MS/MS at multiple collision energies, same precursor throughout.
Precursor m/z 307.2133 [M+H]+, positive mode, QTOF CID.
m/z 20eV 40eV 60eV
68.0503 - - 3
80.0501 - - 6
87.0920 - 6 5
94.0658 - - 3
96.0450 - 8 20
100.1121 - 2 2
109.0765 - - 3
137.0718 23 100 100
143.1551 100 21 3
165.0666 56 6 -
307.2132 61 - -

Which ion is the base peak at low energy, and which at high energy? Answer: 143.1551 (C8H19N2+) and 137.0718 (C7H9N2O+), respectively.
{"formula": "C16H26N4O2", "smiles": "Cc1nc(C)c(CC(=O)N2CCN(CC(C)C)CC2)c(=O)[nH]1"}
